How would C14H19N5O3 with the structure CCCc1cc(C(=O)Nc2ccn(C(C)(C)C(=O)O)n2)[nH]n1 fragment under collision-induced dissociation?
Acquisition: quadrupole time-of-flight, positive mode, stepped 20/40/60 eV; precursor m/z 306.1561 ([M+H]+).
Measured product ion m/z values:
137.0718=100 <C7H9N2O+>,
306.1567=58 <C14H20N5O3+>,
288.1461=19 <C14H18N5O2+>,
124.0876=17 <C6H10N3+>,
170.0933=16 <C7H12N3O2+>,
202.1097=16 <C10H12N5+>,
260.1511=15 <C13H18N5O+>,
108.0325=8,
242.1408=4 <C13H16N5+>,
220.1199=4 <C10H14N5O+>,
84.0564=3 <C3H6N3+>,
80.0375=2 <C4H4N2+>
CCS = 174.9
